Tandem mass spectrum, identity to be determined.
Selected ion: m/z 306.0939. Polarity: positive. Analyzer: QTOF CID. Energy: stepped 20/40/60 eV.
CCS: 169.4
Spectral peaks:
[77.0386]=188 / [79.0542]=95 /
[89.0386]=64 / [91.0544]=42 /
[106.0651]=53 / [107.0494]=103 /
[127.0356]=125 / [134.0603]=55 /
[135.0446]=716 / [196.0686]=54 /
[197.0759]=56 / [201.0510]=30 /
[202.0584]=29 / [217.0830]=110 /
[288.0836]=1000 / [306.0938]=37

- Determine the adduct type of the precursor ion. [M+H]+
- Which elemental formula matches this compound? C16H13F2NO3
- Annotation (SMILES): O=C(Cc1cc(F)ccc1F)NCc1cccc(C(=O)O)c1
- Name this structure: 3-{[2-(2,5-difluorophenyl)acetamido]methyl}benzoic acid
